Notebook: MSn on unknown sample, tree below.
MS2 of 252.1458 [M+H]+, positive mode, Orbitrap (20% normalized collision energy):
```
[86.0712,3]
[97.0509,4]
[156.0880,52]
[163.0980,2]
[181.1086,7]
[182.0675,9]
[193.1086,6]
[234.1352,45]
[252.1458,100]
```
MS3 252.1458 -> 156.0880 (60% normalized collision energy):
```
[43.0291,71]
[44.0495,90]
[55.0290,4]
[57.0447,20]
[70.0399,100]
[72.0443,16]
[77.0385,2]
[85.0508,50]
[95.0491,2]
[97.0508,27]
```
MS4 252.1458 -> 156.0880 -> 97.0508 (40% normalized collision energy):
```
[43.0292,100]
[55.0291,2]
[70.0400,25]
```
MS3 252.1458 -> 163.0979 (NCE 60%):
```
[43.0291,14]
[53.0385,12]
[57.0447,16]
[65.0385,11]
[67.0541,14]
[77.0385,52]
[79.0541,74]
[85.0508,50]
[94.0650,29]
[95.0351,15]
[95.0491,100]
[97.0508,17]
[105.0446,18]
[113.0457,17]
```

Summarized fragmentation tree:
C11H18N5O2+ -(C6H8O)-> C5H10N5O+ -(C2H5NO)-> C3H5N4+
C11H18N5O2+ -(C3H7NO2)-> C8H11N4+
1. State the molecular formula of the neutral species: C11H17N5O2
2. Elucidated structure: CNC(=O)Cn1cnc(NC(=O)CCC2CC2)n1
